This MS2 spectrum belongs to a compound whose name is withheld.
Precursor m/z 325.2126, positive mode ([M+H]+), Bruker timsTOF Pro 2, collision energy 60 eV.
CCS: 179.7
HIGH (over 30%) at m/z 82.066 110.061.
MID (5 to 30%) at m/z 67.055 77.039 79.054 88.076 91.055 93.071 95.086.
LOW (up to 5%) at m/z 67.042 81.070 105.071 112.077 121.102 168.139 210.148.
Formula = C17H28N2O4
Smiles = COCCN1CC(C(=O)N2CCC3(CCOCC3)C2C)CC1=O
